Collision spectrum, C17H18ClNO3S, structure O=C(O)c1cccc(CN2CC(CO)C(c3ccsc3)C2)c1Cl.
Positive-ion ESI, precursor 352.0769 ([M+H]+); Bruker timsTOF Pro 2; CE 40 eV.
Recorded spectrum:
Strong [>30%]	169.0056
Medium [5-30%]	133.0290 / 182.0636 / 198.0315 / 352.0767
Weak [<5%]	97.0107 / 105.0341 / 137.0423 / 164.0528
